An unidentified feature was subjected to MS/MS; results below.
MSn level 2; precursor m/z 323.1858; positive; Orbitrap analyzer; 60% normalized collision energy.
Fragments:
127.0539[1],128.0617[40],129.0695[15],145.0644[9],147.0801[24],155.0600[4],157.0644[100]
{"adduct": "[M+H]+", "formula": "C19H22N4O", "smiles": "Cn1cnnc1C1CCN(C(=O)c2ccc3c(c2)CCC=C3)CC1"}
